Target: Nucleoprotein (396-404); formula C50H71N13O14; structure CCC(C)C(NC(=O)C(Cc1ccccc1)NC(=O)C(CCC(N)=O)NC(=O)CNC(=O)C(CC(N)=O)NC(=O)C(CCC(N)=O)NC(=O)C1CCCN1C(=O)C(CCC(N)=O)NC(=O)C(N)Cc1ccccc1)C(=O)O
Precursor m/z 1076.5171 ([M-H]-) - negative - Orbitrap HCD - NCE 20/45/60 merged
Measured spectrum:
Tall: 109.040 127.051 130.087 [C6H12NO2-] 153.030 170.057 170.093 213.103 241.129 257.092 [C14H13N2O3-] 274.118
Medium: 110.024 196.108 277.156 [C15H21N2O3-]
